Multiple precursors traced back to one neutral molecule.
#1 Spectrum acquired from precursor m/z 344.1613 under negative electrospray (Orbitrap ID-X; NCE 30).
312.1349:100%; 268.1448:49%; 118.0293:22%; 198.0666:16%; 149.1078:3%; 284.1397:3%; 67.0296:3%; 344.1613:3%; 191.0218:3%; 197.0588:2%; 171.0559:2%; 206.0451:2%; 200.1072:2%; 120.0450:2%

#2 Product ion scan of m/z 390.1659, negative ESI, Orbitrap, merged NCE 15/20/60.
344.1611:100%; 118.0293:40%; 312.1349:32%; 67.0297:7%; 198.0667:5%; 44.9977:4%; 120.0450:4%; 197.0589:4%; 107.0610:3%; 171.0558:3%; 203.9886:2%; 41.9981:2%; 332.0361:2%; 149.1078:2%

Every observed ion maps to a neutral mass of 345.1686 from 344.1613 as [M-H]-, 345.1677 from 390.1659 as [M+HCOO]-.
{"formula": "C18H23N3O4", "fragments": "from the [M+HCOO]- precursor, 344.1611 C18H22N3O4-, 312.1349 C17H18N3O3-, 198.0667 C11H8N3O-, 118.0293 C7H4NO-, 67.0297 C3H3N2-", "smiles": "CCC(CC)n1nccc1C(=O)NC(C(=O)OC)c1cccc(O)c1"}
